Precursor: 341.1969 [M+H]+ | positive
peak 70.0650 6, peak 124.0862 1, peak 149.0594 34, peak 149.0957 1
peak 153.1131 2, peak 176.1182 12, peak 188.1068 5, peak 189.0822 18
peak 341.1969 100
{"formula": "C19H24N4O2", "fragments": "188.1068 C12H14NO+, 176.1182 C10H14N3+, 149.0594 C9H9O2+, 70.0650 C4H8N+", "smiles": "CCOc1ccc(C(=O)NC2CCCN(c3ccc(C)nn3)C2)cc1", "instrument": "Orbitrap ID-X", "collision_energy": "NCE 20"}
